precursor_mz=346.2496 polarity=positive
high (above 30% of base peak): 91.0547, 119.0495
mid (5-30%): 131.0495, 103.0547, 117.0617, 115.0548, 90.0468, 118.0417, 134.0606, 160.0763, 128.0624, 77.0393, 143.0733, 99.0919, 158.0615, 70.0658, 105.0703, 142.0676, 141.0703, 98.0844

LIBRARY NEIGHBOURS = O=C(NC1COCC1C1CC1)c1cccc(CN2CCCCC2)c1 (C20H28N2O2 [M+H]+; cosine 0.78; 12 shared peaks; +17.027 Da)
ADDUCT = [M+H]+
CANDIDATE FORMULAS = C20H31N3O2 (+2.0 ppm), C10H29F2N9O2 (+3.2 ppm), C19H36ClNO2 (-3.3 ppm), C15H32ClN7 (+4.5 ppm), C13H28FN9O (+6.5 ppm); 15 CHNOPSFCl formulas within 10 ppm
FORMULA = C20H31N3O2
FRAGMENTS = 131.0495 C9H7O+, 119.0495 C8H7O+, 115.0548 C9H7+, 103.0547 C8H7+, 91.0547 C7H7+
DIAGNOSTIC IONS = 91.0547 = benzyl/tropylium, 77.0393 = phenyl
SMILES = CN1CCN(Cc2cccc(C(=O)NC3CCCOC3(C)C)c2)CC1
INSTRUMENT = Bruker timsTOF Pro 2
COLLISION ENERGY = 60 eV
CCS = 196.8
